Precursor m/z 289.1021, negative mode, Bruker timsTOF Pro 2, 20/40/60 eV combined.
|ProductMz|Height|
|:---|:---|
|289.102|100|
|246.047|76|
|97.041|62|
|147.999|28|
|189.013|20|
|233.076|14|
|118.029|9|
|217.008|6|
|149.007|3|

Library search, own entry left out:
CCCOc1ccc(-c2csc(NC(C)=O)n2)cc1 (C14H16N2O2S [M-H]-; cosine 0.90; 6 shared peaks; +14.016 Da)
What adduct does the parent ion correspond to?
[M-H]-
Exact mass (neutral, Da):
290.1089
Candidate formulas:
C23H14 (-0.6 ppm), C15H18N2O2S (+1.6 ppm), C7H14F4N6O2 (-7.1 ppm); 38 CHNOPSFCl formulas within 10 ppm
Assigned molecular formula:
C15H18N2O2S
MS2 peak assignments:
246.047 C12H10N2O2S-; 233.076 C12H13N2OS-; 217.008 C10H5N2O2S-; 189.013 C9H5N2OS-
Enter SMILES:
CCCOc1ccc(-c2csc(NC(=O)CC)n2)cc1
